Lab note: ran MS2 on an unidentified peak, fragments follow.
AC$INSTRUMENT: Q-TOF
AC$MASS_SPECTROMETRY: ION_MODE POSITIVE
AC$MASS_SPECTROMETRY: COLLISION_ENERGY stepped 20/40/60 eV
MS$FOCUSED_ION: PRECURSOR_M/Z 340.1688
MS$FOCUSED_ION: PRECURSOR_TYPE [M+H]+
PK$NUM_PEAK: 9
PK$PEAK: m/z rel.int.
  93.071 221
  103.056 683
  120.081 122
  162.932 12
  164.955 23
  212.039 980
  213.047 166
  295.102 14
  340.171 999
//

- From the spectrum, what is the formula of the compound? C16H25N3O3S
- Deduced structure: Cc1cc(S(N)(=O)=O)cc(C(=O)N2CC(C)N(C)CC2C)c1C
